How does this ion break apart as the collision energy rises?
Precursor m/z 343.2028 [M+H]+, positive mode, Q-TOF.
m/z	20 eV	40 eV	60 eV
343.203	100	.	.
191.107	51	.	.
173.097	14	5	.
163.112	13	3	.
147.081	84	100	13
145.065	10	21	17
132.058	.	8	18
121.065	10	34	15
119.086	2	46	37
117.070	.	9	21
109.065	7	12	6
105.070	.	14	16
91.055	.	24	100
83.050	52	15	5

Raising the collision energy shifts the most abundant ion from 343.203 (C20H27N2O3+) to 91.055 (C7H7+).
Q: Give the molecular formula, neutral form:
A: C20H26N2O3
Q: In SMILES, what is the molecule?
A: c1ccc(OCC2CCCO2)c(CNCc2noc3c2CCCC3)c1
